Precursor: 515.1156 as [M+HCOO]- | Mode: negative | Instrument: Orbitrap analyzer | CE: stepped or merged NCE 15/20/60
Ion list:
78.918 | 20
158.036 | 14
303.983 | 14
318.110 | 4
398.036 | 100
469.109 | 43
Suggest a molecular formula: C20H23BrN8O. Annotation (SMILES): O=C(Nc1cccc(Nc2ncc(Br)c(NCCc3cnc[nH]3)n2)c1)N1CCCC1.
